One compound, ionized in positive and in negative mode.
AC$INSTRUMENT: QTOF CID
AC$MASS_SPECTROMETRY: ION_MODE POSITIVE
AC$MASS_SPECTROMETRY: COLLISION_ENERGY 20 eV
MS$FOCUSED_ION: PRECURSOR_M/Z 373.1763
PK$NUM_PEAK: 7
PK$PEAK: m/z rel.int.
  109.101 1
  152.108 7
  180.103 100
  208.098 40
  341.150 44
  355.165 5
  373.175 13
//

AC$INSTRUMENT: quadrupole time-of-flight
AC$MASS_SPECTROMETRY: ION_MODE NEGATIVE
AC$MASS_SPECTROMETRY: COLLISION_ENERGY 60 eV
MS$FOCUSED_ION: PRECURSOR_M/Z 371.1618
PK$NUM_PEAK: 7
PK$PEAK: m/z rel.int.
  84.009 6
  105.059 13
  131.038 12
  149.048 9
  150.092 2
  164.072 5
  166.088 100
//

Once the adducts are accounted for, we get 372.1690 from 373.1763 as [M+H]+, 372.1691 from 371.1618 as [M-H]-.
{"formula": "C20H24N2O5", "fragments": "from the [M-H]- precursor, 166.088 C9H12NO2-; 149.048 C8H7NO2-; 131.038 C8H5NO-; 105.059 C7H7N-; 84.009 C3H2NO2-", "smiles": "COC(=O)c1ccc(C)c(NC(=O)CN2C(=O)CC3(CCCCC3)C2=O)c1"}
